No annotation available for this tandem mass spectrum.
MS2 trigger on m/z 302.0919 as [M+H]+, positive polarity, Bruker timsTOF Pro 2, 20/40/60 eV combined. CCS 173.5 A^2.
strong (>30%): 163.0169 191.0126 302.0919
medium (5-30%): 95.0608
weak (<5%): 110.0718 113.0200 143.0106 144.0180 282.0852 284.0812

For [M+H]+ the neutral molecule weighs 302.0919 - 1.0073 = 301.0846.
Mass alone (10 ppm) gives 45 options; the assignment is C13H11F4N3O, error +2.7 ppm, RDBE 8.
Sub-formulas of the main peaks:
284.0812 C13H10F4N3+, loss of water (H2O)
191.0126 C8H3F4O+, loss of C5H9N3
163.0169 C7H3F4+, loss of C6H9N3O
95.0608 C5H7N2+, loss of C8H5F4NO
Fragment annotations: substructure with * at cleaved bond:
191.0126 *C(=O)c1ccc(F)c(C(F)(F)F)c1
163.0169 *c1ccc(F)c(C(F)(F)F)c1
95.0608 *c1c(C)n[nH]c1C
On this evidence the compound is N-(3,5-dimethyl-1H-pyrazol-4-yl)-4-fluoro-3-(trifluoromethyl)benzamide (C13H11F4N3O), SMILES Cc1n[nH]c(C)c1NC(=O)c1ccc(F)c(C(F)(F)F)c1.
